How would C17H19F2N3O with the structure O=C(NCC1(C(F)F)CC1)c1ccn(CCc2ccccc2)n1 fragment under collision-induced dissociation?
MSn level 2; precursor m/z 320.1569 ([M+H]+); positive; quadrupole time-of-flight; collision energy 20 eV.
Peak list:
83.050 5
105.071 14
198.104 4
199.088 100
216.113 4
217.099 2
271.123 3
280.144 3
300.151 97
320.157 36
Collision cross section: 174.4
